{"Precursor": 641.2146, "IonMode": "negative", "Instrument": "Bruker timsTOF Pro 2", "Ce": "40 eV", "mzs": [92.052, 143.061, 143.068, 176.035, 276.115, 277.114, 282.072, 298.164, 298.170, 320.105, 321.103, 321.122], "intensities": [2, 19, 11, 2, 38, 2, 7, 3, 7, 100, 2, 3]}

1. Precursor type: [2M-H]-
2. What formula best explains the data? C18H15N3O3
3. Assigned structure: Cc1ccc(C(=O)O)cc1NC(=O)c1cnn(-c2ccccc2)c1
4. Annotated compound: 4-methyl-3-(1-phenyl-1H-pyrazole-4-amido)benzoic acid
